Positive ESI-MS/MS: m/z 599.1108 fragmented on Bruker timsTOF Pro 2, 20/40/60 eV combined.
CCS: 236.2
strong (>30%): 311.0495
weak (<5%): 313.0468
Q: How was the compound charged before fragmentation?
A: [2M+Na]+
Q: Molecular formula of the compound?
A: C11H16N2O3S2
Q: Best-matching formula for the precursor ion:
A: C22H32N4NaO6S4+
